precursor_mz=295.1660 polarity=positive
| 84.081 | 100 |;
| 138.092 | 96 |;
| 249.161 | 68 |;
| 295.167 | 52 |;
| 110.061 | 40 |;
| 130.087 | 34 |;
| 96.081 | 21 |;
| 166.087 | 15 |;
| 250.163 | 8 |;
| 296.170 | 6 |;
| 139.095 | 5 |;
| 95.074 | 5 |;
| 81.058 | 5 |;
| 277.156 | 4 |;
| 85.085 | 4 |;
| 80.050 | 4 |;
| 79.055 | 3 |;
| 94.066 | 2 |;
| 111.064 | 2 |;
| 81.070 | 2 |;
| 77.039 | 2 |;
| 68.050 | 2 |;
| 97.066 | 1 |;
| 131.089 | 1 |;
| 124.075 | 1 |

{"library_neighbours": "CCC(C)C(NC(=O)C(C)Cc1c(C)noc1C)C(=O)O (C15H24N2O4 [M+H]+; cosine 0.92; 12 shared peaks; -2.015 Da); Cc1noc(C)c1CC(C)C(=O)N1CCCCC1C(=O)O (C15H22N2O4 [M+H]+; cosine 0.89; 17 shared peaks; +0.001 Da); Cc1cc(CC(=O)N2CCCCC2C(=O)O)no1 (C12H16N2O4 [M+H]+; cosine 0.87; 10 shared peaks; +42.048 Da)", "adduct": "[M+H]+", "formula": "C15H22N2O4", "fragments": "249.161 C14H21N2O2+; 138.092 C8H12NO+; 84.081 C5H10N+", "groups": "carboxylic acid, amide", "smiles": "Cc1noc(C)c1CC(C)C(=O)NC1(C(=O)O)CCCC1", "instrument": "Bruker timsTOF Pro 2", "collision_energy": "20/40/60 eV combined", "ccs": "164.7"}
